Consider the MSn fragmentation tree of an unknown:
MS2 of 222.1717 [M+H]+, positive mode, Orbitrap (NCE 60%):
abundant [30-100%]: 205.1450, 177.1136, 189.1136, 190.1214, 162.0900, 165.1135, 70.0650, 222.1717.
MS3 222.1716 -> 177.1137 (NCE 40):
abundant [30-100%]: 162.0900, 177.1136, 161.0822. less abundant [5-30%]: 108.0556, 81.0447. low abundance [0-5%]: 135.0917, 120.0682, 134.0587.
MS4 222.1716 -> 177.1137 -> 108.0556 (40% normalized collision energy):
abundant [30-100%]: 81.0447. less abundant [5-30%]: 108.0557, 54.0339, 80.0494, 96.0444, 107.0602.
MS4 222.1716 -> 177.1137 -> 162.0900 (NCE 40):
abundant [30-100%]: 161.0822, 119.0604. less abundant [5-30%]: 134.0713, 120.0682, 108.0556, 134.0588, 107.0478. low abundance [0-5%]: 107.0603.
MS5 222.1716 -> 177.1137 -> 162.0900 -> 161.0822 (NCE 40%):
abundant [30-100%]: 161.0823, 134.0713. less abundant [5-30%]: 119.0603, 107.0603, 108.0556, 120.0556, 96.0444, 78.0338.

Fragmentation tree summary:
C11H20N5+ -(C2H7N)-> C9H13N4+ -(CH3)-> C8H10N4+ -(H)-> C8H9N4+
Formula	C11H19N5
Smiles	CC(C)c1cc(N2CCC(N)C2)nc(N)n1
